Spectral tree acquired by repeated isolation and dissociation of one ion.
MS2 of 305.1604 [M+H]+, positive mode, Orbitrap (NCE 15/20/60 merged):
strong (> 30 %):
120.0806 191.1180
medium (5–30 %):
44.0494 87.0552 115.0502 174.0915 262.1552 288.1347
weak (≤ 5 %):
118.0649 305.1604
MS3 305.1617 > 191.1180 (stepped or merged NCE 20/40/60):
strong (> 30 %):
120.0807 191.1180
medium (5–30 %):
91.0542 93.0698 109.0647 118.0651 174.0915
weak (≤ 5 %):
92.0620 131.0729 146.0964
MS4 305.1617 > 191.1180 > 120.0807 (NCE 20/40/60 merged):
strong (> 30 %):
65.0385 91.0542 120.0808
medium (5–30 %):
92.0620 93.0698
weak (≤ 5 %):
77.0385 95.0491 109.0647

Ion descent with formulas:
C15H21N4O3+ -(C4H6N2O2)-> C11H15N2O+ -(C3H5NO)-> C8H10N+
Q: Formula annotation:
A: C15H20N4O3
Q: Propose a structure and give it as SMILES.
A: Cc1ccc(N2CCC(NC(=O)C(C)NC(N)=O)C2=O)cc1
